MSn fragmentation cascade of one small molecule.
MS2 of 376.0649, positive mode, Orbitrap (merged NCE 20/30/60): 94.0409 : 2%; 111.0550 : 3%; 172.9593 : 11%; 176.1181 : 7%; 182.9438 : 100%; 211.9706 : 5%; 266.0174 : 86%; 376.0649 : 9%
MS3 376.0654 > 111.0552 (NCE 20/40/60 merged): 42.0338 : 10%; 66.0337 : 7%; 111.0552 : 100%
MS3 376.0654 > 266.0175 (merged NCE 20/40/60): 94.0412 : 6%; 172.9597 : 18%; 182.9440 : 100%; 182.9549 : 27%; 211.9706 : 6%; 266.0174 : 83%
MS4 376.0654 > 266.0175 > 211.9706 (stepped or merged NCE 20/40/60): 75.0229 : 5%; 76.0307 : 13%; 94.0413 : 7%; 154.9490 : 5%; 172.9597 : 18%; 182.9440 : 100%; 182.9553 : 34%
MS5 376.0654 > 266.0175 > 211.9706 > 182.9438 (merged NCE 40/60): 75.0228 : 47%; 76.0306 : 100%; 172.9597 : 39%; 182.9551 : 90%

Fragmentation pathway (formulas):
C17H19BrN3O2+ -(C12H12BrNO)-> C5H7N2O+
C17H19BrN3O2+ -(C5H6N2O)-> C12H13BrNO+ -(C4H6)-> C8H7BrNO+ -(CH3N)-> C7H4BrO+
Adduct: [M+H]+
Formula: C17H18BrN3O2
Smiles: Cc1ccc(OCC2CCN(C(=O)c3cccc(Br)c3)C2)nn1
